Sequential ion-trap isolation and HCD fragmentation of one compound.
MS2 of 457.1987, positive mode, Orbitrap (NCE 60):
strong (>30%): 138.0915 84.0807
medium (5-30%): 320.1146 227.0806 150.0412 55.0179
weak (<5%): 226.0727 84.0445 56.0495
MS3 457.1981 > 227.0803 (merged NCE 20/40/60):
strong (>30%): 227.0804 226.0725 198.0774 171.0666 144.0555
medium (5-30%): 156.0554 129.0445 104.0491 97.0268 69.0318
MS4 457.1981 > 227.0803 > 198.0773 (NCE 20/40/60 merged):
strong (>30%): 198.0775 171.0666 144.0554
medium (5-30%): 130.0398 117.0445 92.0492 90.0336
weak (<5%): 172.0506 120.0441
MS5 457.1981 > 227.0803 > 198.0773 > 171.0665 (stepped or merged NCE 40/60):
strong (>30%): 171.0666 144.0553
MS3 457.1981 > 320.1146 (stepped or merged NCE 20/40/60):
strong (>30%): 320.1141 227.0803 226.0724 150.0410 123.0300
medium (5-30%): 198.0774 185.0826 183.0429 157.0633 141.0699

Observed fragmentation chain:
C25H25N6O3+ -(C8H11NO)-> C17H14N5O2+
Adduct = [M+H]+
Formula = C25H24N6O3
Smiles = c1cc(Oc2ccccc2)ccc1-n1c(=O)n(C2CCCN(C(=O)C=C)C2)c2ncnc(N)c21
